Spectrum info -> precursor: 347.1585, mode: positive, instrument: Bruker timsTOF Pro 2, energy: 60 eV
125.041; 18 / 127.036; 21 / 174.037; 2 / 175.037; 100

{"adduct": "[M+H]+", "neutral_mass": "346.1504", "candidate_formulas": "C12H23N6O4P (-1.8 ppm), C16H21F3N2O3 (+2.3 ppm), C10H26N4O7S (-2.9 ppm), C24H20F2 (-6.0 ppm), C11H28ClN4O4P (-7.1 ppm); 66 CHNOPSFCl formulas within 10 ppm", "formula": "C16H21F3N2O3", "smiles": "CC(=O)NC(C)C(=O)NCc1ccc(OC(C)C)cc1C(F)(F)F", "name": "2-acetamido-N-{[4-(propan-2-yloxy)-2-(trifluoromethyl)phenyl]methyl}propanamide"}
